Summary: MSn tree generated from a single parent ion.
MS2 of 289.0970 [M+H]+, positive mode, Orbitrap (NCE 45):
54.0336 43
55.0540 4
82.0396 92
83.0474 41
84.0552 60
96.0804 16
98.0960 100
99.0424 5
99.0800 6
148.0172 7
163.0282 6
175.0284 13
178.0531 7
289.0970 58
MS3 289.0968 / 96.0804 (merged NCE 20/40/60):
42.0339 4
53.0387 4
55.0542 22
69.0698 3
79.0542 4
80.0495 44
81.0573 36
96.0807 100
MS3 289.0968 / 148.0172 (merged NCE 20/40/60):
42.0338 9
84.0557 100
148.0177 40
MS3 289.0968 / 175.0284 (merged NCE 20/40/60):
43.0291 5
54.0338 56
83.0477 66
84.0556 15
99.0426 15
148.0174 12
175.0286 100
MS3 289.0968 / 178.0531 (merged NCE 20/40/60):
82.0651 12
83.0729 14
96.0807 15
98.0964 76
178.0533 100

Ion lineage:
C10H17N4O4S+, minus C4H7N3O4S gives C6H10N+
C10H17N4O4S+, minus C7H11NO2 gives C3H6N3O2S+
C10H17N4O4S+, minus C6H10O2 gives C4H7N4O2S+
C10H17N4O4S+, minus C4H5N3O gives C6H12NO3S+
Best-fit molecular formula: C10H16N4O4S
Can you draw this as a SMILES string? C1CN(S(=O)(=O)c2cnnn2C)C(C(=O)O)C1(C)C
